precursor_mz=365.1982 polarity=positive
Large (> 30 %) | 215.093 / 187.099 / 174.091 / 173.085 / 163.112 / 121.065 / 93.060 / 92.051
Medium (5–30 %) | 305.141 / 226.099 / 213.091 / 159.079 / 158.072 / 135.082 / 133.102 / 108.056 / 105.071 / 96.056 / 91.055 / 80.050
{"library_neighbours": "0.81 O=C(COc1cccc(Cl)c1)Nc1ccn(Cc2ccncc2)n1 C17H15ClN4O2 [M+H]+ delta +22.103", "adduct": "[M+H]+", "formula": "C21H24N4O2", "fragments": "187.099 C10H11N4+, 174.091 C11H12NO+, 93.060 C6H7N+", "smiles": "Cc1cc(OCC(=O)Nc2ccn(Cc3ccncc3)n2)ccc1C(C)C", "name": "2-[3-methyl-4-(propan-2-yl)phenoxy]-N-{1-[(pyridin-4-yl)methyl]-1H-pyrazol-3-yl}acetamide", "instrument": "Bruker timsTOF Pro 2", "collision_energy": "40 eV", "ccs": "201.2"}
